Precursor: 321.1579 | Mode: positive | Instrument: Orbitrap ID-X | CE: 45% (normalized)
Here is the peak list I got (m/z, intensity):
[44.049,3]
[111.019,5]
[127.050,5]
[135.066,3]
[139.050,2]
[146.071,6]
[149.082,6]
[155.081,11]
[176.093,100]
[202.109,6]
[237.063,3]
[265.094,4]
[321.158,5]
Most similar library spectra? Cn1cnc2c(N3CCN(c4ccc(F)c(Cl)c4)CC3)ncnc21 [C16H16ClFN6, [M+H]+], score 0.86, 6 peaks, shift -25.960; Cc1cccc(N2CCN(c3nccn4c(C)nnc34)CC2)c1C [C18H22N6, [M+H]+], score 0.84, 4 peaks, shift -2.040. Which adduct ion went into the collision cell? [M+H]+. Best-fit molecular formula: C16H16N8. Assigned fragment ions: 202.109 C10H12N5+, 176.093 C8H10N5+, 146.071 C8H8N3+, 135.066 C6H7N4+. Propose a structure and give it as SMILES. Cn1cnc2c(N3CCN(c4cnccc4C#N)CC3)ncnc21.
